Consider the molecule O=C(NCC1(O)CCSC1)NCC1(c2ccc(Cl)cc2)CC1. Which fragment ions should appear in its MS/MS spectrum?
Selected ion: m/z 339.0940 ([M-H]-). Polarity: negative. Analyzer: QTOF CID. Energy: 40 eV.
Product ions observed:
# MEDIUM (5–30 %)
132.0463 / 205.0489 / 235.1265 / 277.0760 [C14H14ClN2O2-]
# TALL (> 30 %)
104.0180 [C3H6NOS-] / 132.0552
CCS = 182.6
